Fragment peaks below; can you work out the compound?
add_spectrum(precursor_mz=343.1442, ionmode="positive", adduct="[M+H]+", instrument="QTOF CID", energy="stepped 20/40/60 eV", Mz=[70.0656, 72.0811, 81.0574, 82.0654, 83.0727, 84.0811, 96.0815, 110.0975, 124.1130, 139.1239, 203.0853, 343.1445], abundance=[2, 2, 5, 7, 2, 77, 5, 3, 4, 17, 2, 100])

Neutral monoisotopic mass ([M+H]+): 343.1442 - 1.0073 = 342.1369 Da
Accurate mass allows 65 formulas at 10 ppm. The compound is C14H22N4O4S (+2.2 ppm, 6 rings plus double bonds).
Interpretation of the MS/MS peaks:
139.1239 C8H15N2+, loss of C6H8N2O4S
124.1130 C8H14N+, loss of C6H9N3O4S
110.0975 C7H12N+, loss of C7H11N3O4S
96.0815 C6H10N+, loss of C8H13N3O4S
84.0811 C5H10N+, loss of C9H13N3O4S
82.0654 C5H8N+, loss of C9H15N3O4S
81.0574 C5H7N+, loss of C9H16N3O4S
The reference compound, n1(C)c(=O)c(S(=O)(=O)N2CC3CCCN3CC2C)cn(C)c1=O, has the formula C14H22N4O4S.
